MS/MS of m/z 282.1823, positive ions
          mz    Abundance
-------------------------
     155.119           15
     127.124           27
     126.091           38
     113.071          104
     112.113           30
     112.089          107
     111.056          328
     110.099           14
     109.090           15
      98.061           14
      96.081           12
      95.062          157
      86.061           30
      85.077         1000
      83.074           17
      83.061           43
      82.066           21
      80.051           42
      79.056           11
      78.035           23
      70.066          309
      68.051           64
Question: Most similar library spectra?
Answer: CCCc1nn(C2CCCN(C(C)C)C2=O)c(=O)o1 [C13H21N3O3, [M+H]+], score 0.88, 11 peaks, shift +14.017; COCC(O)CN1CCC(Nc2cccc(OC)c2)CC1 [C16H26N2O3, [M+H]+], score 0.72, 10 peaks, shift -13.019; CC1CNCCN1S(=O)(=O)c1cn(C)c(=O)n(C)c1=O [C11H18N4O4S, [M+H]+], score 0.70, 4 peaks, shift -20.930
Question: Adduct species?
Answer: [M+H]+
Question: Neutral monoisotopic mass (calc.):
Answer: 281.1739
Question: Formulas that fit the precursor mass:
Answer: C13H28ClNO3 (-2.7 ppm), C14H23N3O3 (+3.8 ppm), C9H24ClN7O (+6.9 ppm), C9H21F2N7O (-9.0 ppm); 11 CHNOPSFCl formulas within 10 ppm
Question: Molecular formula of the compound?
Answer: C14H23N3O3
Question: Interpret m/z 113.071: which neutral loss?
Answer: C9H15NO2
Question: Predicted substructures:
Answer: lactam
Question: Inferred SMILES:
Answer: CC(C)(C)c1nn(C2CCCN(C(C)C)C2=O)c(=O)o1
Question: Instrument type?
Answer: Bruker timsTOF Pro 2
Question: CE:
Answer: 60 eV
